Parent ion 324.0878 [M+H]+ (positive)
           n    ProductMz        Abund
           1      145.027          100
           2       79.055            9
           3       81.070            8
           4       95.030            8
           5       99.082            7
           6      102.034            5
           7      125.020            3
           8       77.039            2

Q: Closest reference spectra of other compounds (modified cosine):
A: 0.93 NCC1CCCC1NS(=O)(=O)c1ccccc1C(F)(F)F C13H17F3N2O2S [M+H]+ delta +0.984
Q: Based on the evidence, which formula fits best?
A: C13H16F3NO3S
Q: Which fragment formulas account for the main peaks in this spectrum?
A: 145.027 C7H4F3+, 99.082 C6H11O+, 81.070 C6H9+
Q: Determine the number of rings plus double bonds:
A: 5
Q: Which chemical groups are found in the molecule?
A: sulfonamide, benzene ring, trifluoromethyl
Q: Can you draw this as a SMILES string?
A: O1CCC(CNS(=O)(=O)c2ccccc2C(F)(F)F)CC1
Q: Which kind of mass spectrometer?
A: Bruker timsTOF Pro 2
Q: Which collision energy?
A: 60 eV
Q: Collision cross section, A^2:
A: 159.7
